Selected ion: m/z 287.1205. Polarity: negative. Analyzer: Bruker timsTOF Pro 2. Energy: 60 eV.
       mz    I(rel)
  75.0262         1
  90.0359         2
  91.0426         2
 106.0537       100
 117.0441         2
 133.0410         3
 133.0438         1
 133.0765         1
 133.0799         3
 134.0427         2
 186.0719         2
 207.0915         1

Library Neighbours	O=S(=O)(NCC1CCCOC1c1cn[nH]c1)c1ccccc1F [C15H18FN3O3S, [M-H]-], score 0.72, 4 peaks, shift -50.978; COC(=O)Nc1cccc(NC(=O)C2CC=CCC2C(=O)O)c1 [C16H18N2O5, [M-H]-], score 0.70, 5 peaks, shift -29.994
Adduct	[M-H]-
Candidate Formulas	C9H17FN8S (-1.1 ppm), C16H17FN2O2 (+1.3 ppm), C10H23Cl2FN4 (-2.1 ppm), C11H20N4O3S (+7.5 ppm), C11H23F2O4P (-8.4 ppm); 27 CHNOPSFCl formulas within 10 ppm
Formula	C16H17FN2O2
Rdbe	9
Groups	amide; alcohol; aniline nitrogen; benzene ring; aryl fluoride
Smiles	CC(Nc1cccc(NC(=O)CO)c1)c1cccc(F)c1
